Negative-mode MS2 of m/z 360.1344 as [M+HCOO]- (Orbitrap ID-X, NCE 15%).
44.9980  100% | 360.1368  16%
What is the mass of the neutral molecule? 315.1365. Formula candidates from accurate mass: C12H21N5O3S (-1.0 ppm), C12H27ClNO4P (-1.4 ppm), C9H22FN5O4S (-4.6 ppm); 19 CHNOPSFCl formulas within 5 ppm. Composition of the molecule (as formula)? C12H21N5O3S. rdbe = 5. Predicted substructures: sulfonamide; urea; piperidine; pyrazole. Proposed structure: C1CN(S(=O)(=O)c2cnn(C)c2)CCC1NC(=O)NCC.
